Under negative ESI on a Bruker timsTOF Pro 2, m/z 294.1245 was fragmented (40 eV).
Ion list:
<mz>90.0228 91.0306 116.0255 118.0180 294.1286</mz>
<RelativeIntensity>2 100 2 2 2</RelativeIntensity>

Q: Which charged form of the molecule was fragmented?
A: [M-H]-
Q: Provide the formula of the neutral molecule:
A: C17H17N3O2
Q: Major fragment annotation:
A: 91.0306 C5H3N2-
Q: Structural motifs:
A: amide; nitrile; benzene ring
Q: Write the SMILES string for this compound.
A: N#Cc1cc(C(=O)NCC2CCOC2c2ccccc2)c[nH]1
